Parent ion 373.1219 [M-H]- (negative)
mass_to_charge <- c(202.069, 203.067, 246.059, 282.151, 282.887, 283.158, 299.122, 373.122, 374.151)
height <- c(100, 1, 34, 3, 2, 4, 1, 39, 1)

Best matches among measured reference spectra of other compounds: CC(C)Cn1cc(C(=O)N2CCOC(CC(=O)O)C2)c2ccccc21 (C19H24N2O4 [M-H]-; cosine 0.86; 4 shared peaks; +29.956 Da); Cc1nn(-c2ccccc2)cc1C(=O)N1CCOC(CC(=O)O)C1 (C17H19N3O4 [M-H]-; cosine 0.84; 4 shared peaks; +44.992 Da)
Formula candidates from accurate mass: C22H18F4O (-0.5 ppm), C19H22N2O4S (-2.3 ppm), C18H25F2O2PS (+2.9 ppm), C12H19F5N6S (-5.4 ppm), C17H19FN6OS (-8.9 ppm); 116 CHNOPSFCl formulas within 10 ppm
Formula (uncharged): C19H22N2O4S
Assigned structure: CCc1ccc(-c2nc(C)c(C(=O)N3CCOC(CC(=O)O)C3)s2)cc1
MS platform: Bruker timsTOF Pro 2
Which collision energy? 20 eV
Collision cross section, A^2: 202.4
